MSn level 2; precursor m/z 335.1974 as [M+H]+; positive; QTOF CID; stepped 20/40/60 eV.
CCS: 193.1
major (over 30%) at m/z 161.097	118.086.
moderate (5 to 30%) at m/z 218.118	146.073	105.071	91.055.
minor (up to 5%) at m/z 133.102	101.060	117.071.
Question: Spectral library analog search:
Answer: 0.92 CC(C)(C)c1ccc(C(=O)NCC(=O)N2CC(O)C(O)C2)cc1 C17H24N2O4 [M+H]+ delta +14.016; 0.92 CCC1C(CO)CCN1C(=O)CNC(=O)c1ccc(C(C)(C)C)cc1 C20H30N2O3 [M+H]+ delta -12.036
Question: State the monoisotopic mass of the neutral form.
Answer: 334.1893
Question: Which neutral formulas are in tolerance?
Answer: C11H26N8O2S (+0.5 ppm), C18H26N2O4 (+2.6 ppm), C16H23FN6O (-4.8 ppm), C15H27F5O2 (-9.0 ppm); 29 CHNOPSFCl formulas within 10 ppm
Question: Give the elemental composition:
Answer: C18H26N2O4
Question: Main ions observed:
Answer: 218.118 C13H16NO2+; 161.097 C11H13O+; 146.073 C10H10O+; 133.102 C10H13+; 118.086 C5H12NO2+; 101.060 C5H9O2+
Question: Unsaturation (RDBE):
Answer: 7
Question: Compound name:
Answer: 2-[(4-tert-butylphenyl)formamido]-N-[(1,3-dioxan-2-yl)methyl]acetamide
Question: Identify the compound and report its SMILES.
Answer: CC(C)(C)c1ccc(C(=O)NCC(=O)NCC2OCCCO2)cc1
